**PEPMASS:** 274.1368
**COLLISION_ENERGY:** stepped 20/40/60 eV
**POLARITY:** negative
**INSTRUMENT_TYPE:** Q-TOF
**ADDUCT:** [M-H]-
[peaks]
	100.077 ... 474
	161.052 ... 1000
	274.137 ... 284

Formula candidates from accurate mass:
C15H18FN3O (+2.5 ppm), C13H23FNO2P (-3.5 ppm), C9H20F3N3O3 (-5.8 ppm), C12H22FN3OS (-9.8 ppm); 13 CHNOPSFCl formulas within 10 ppm
Give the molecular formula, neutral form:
C15H18FN3O
Assign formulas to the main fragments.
161.052 C9H6FN2-; 100.077 C5H10NO-
Deduced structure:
CCCNC(=O)CCNc1ccc2ccc(F)cc2n1
